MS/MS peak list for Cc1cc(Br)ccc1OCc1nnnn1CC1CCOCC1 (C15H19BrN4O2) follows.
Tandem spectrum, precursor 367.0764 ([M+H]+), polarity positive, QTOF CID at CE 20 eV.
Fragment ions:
[81.0710, 8] "C6H9+";
[99.0811, 100] "C6H11O+";
[185.9673, 2];
[198.9752, 2] "C8H8BrO+";
[225.9860, 2];
[269.0042, 17] "C9H10BrN4O+";
[367.0768, 40] "C15H20BrN4O2+"
